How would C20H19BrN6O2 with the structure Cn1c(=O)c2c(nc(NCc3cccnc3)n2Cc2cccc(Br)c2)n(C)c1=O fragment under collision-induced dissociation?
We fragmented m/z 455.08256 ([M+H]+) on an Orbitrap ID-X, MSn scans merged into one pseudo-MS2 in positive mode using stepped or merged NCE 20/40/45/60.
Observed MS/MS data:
41.02604 (rel. 3)
53.99741 (rel. 3)
57.04470 (rel. 33)
63.02284 (rel. 4) C5H3+
65.03851 (rel. 17)
66.04633 (rel. 13)
67.02901 (rel. 8)
67.04158 (rel. 12)
89.03852 (rel. 19) C7H5+
90.04635 (rel. 22) C7H6+
92.04941 (rel. 22) C6H6N+
93.05722 (rel. 100) C6H7N+
109.05087 (rel. 35)
152.04538 (rel. 16)
168.96480 (rel. 42) C7H6Br+
194.06726 (rel. 47) C7H8N5O2+
200.09304 (rel. 7)
285.10938 (rel. 12) C13H13N6O2+
286.11730 (rel. 12) C13H14N6O2+
455.08307 (rel. 16) C20H20BrN6O2+
